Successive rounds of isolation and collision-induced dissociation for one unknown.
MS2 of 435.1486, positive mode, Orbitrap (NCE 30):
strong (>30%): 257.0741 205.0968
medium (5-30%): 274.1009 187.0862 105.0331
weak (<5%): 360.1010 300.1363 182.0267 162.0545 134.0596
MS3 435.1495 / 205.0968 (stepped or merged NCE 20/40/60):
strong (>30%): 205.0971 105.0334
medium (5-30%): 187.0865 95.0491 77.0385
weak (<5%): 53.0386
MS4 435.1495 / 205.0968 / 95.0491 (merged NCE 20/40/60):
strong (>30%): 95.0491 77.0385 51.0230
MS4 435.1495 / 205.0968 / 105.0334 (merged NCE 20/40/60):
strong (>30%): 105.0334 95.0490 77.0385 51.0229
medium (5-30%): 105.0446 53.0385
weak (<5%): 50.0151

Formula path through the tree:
C23H23N4O3S+, minus C12H10N2OS gives C11H13N2O2+, minus C4H8N2O gives C7H5O+
Adduct:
[M+H]+
What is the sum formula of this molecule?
C23H22N4O3S
Molecular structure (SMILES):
C(=O)(NCC(=O)NCCSc1ccc(C(=O)Nc2ccccc2)cn1)c1ccccc1
Which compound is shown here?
N-PHENYL-6-({2-[2-(PHENYLFORMAMIDO)ACETAMIDO]ETHYL}SULFANYL)PYRIDINE-3-CARBOXAMIDE
